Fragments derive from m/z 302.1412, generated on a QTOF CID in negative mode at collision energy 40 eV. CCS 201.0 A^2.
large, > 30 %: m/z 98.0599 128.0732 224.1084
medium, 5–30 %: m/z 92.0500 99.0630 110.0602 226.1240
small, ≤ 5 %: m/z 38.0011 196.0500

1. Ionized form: [M-H]-
2. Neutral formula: C17H21NO4
3. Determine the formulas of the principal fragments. 226.1240 C15H16NO-, 224.1084 C15H14NO-, 128.0732 C6H10NO2-, 110.0602 C6H8NO-, 98.0599 C5H8NO-, 92.0500 C6H6N-
4. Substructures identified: carboxylic acid, amide, benzene ring, piperidine
5. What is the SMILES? O=C(C1CCOC1)N1CCC(C(=O)O)(c2ccccc2)CC1
6. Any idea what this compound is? 1-(oxolane-3-carbonyl)-4-phenylpiperidine-4-carboxylic acid
